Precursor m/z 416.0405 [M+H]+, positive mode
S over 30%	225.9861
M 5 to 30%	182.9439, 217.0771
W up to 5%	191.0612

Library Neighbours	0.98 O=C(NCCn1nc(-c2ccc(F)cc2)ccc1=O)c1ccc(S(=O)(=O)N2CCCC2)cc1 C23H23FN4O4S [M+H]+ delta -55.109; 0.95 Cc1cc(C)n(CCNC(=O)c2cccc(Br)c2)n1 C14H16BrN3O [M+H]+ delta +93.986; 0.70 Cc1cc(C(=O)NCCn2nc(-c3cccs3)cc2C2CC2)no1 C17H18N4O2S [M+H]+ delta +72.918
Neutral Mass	415.0332
Formula	C19H15BrFN3O2
Precursor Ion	C19H16BrFN3O2+
Fragments	225.9861 C9H9BrNO+; 217.0771 C12H10FN2O+; 182.9439 C7H4BrO+
Smiles	O=C(NCCn1nc(-c2ccc(F)cc2)ccc1=O)c1cccc(Br)c1
Instrument	Orbitrap ID-X
Collision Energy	NCE 30%
